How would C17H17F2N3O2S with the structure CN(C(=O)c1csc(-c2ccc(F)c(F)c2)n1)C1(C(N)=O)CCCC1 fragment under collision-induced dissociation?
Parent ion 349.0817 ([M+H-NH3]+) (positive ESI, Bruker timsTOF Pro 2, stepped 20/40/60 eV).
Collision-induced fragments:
152.0314 15
196.0035 26
223.9984 100
242.0088 10
287.0997 2
321.0870 96
349.0819 8
